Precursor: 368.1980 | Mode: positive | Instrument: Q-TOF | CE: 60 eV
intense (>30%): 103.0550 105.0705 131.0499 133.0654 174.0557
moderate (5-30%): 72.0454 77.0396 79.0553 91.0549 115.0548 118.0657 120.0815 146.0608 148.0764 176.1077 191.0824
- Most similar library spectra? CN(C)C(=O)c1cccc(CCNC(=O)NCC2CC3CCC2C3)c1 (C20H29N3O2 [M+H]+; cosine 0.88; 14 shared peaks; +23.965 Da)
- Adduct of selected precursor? [M+H]+
- Formulas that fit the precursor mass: C20H30ClNO3 (-1.9 ppm), C21H25N3O3 (+3.1 ppm), C18H29N3O3S (-6.1 ppm), C16H25F4N3O2 (+6.6 ppm), C14H22FN9O2 (+7.3 ppm); 47 CHNOPSFCl formulas within 10 ppm
- Elemental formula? C21H25N3O3
- Looking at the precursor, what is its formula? C21H26N3O3+
- Major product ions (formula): 133.0654 C9H9O+, 131.0499 C9H7O+, 105.0705 C8H9+
- Motif-indicating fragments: 91.0549 = benzyl/tropylium; 77.0396 = phenyl
- Molecular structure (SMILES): CN(C)C(=O)c1cccc(CCNC(=O)NC2c3ccccc3CC2O)c1
- What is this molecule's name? 3-[2-({[(1R,2S)-2-hydroxy-2,3-dihydro-1H-inden-1-yl]carbamoyl}amino)ethyl]-N,N-dimethylbenzamide
